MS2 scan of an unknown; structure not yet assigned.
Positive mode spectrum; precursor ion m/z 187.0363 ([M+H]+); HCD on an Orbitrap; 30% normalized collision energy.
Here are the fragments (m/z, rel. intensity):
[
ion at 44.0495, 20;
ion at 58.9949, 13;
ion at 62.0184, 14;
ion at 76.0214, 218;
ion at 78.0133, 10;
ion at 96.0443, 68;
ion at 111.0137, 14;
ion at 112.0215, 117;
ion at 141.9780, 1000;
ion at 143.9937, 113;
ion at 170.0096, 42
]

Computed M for [M+H]+: 187.0363 - 1.0073 = 186.0290
Accurate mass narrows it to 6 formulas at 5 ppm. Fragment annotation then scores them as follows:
C9H5F3O -1.2 ppm, 0%
C7H10N2S2 +2.6 ppm, 95%
C4H11FN2OS2 -3.5 ppm, 17%
C6H12ClFOS +4.7 ppm, 2%
C12H4F2 +4.9 ppm, 0%
C4H11FN2OS2 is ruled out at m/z 141.9780, a fragment that C7H10N2S2 explains as C5H4NS2+.
Going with C7H10N2S2 here - most fragments fit it, +2.6 ppm off, RDBE 4.
Given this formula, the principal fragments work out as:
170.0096 C7H8NS2+, loss of ammonia (H3N)
143.9937 C5H6NS2+, loss of C2H5N
141.9780 C5H4NS2+, loss of C2H7N
112.0215 C5H6NS+, loss of C2H5NS
76.0214 C2H6NS+, loss of C5H5NS
The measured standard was 2-(pyridin-2-yldisulfanyl)ethanamine (C7H10N2S2), SMILES NCCSSc1ccccn1.
